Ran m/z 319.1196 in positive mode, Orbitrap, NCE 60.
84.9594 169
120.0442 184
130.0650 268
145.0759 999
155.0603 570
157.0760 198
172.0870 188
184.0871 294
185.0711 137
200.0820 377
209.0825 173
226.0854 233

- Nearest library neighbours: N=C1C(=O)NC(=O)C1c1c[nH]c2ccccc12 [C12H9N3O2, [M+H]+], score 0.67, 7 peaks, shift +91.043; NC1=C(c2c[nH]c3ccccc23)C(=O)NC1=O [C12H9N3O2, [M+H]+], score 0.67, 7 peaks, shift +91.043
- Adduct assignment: [M+H]+
- what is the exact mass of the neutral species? 318.1117
- Empirical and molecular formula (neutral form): C18H14N4O2
- What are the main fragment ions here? 209.0825 C12H9N4+, 200.0820 C11H10N3O+, 184.0871 C11H10N3+
- Is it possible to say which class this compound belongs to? Substituted pyrroles
- SMILES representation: Nc1cccc(-c2cc3c(Oc4cccc(O)c4)ncnc3[nH]2)c1
